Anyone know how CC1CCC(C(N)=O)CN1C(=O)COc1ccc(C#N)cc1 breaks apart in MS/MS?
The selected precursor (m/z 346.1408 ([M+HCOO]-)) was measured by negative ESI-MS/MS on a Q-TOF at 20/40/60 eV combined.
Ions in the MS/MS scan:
<peaks>
> 118.0301  100 <C7H4NO->
> 102.0349  23 <C7H4N->
> 132.0452  18 <C8H6NO->
> 300.1360  14 <C16H18N3O3->
> 141.1035  10 <C7H13N2O->
> 167.0826  5 <C8H11N2O2->
</peaks>
Ion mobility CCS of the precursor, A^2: 183.2
